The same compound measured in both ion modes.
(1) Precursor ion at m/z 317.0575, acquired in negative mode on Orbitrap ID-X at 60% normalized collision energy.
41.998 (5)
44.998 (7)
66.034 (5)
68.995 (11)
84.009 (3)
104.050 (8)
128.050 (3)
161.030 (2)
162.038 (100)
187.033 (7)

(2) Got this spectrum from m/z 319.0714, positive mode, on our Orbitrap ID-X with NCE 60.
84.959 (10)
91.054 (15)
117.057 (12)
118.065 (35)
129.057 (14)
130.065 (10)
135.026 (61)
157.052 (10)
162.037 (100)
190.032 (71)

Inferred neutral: 318.0648 from 317.0575 as [M-H]-, 318.0641 from 319.0714 as [M+H]+
{"formula": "C13H13F3N2O2S", "fragments": "from the [M+H]+ precursor, 190.032 C10H8NOS+, 162.037 C9H8NS+", "smiles": "Cc1ccc(-c2c[nH]cc2C(=O)NCC(O)C(F)(F)F)s1"}
